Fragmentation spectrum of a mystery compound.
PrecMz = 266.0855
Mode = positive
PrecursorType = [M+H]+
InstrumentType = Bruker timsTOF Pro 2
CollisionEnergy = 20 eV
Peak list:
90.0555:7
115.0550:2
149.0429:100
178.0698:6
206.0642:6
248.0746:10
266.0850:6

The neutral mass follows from [M+H]+ as 266.0855 - 1.0073 = 265.0782 Da.
Accurate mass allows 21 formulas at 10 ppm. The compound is C13H15NO3S (+3.6 ppm, 7 rings plus double bonds).
Interpretation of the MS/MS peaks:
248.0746 C13H14NO2S+, loss of water (H2O)
206.0642 C11H12NOS+, loss of acetic acid (C2H4O2)
178.0698 C10H12NS+, loss of C3H4O3
149.0429 C9H9S+, loss of C4H7NO3
90.0555 C3H8NO2+, loss of C10H8OS
Pieces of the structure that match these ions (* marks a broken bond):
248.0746 *C(=O)CCNC(=O)C1SCCc2ccccc21
206.0642 *CNC(=O)C1SCCc2ccccc21
149.0429 *C1SCCc2ccccc21
90.0555 *NCCC(=O)O
Assigned: 3-[(3,4-dihydro-1H-2-benzothiopyran-1-yl)formamido]propanoic acid / C13H15NO3S / O=C(O)CCNC(=O)C1SCCc2ccccc21
